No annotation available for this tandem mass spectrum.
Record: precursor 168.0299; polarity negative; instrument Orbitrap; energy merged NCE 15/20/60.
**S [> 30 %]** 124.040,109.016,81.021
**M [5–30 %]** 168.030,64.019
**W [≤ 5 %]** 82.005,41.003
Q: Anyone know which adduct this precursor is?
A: [M-H]-
Q: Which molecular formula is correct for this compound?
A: C7H7NO4
Q: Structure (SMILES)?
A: COc1cc[nH]c(=O)c1C(=O)O
